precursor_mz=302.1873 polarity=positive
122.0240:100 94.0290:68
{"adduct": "[M+H]+", "neutral_mass": "301.1790", "formula": "C17H23N3O2", "groups": "amide; tertiary amine; pyridine; piperazine", "smiles": "O=C(c1ccc(OCC2CC2)nc1)N1CCN(C2CC2)CC1", "instrument": "Bruker timsTOF Pro 2", "collision_energy": "60 eV"}
